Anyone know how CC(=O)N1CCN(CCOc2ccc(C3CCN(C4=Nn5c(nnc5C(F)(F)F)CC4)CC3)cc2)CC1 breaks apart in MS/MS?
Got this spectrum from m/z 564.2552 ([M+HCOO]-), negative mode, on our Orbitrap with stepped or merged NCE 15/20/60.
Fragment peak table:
HIGH [>30%] at m/z 44.9977 187.0234 [C6H2F3N4-] 518.2478 [C25H31F3N7O2-].
MID [5-30%] at m/z 149.0206 159.0174 189.0392 [C6H4F3N4-] 564.2509.
LOW [<5%] at m/z 160.0127 [C5HF3N3-] 230.0663 [C8H7F3N5-].
